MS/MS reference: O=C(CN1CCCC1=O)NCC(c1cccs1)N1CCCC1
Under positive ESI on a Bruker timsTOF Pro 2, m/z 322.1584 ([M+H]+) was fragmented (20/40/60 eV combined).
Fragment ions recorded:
- 5-30%: 70.0655 [C4H8N+], 72.0810 [C4H10N+], 322.1586 [C16H24N3O2S+]
- >30%: 98.0604 [C5H8NO+], 126.0553 [C6H8NO2+], 251.0851 [C12H15N2O2S+]
Collision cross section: 169.1
